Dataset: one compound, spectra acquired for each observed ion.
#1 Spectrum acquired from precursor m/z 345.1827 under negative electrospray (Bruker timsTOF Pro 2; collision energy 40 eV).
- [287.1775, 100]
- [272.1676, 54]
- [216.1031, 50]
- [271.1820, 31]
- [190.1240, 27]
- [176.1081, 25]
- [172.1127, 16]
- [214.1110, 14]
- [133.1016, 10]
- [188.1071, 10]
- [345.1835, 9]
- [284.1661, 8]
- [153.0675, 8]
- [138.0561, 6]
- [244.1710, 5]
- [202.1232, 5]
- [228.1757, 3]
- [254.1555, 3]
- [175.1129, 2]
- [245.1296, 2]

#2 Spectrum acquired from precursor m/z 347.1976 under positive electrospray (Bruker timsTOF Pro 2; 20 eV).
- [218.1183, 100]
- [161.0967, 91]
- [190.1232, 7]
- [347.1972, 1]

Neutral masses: 346.1900 from 345.1827 as [M-H]-, 346.1903 from 347.1976 as [M+H]+.
FORMULA	C19H26N2O4
FRAGMENTS	from the [M+H]+ precursor, 218.1183 C13H16NO2+; 190.1232 C12H16NO+; 161.0967 C11H13O+
SMILES	CC(C)(C)c1ccc(C(=O)NCC(=O)NC2C(=O)OCC2(C)C)cc1
